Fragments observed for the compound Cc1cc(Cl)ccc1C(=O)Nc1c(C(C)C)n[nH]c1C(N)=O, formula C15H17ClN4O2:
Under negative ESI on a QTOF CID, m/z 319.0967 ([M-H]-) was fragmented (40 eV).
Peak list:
302.070:0.03[C15H13ClN3O2-]  301.086:0.31[C15H14ClN4O-]  286.037:0.03[C14H9ClN3O2-]  276.089:0.34[C14H15ClN3O-]  258.030:0.04  233.036:0.03  180.021:0.03  175.062:0.03[C8H7N4O-]  150.067:1.00[C7H8N3O-]  149.083:0.06[C7H9N4-]  144.044:0.04  135.044:0.03  125.016:0.33[C7H6Cl-]  124.088:0.14[C6H10N3-]
